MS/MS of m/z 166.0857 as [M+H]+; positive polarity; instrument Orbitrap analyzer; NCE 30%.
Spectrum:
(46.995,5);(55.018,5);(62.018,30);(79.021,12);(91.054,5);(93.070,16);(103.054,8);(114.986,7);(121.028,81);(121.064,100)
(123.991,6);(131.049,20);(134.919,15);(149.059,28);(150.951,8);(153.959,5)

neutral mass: 165.0790
precursor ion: C9H12NO2+
fragments: 149.059 C9H9O2+, 131.049 C9H7O+, 121.064 C8H9O+, 121.028 C7H5O2+, 103.054 C8H7+, 93.070 C7H9+, 91.054 C7H7+
neutral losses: H3N (ammonia) to 149.059; CH3NO (formamide (or NH3 + CO)) to 121.064
formula: C9H11NO2
rdbe: 5
class: Benzoic acids and derivatives
groups: amide; benzene ring
smiles: CCOc1ccccc1C(N)=O
name: 2-ETHOXYBENZAMIDE
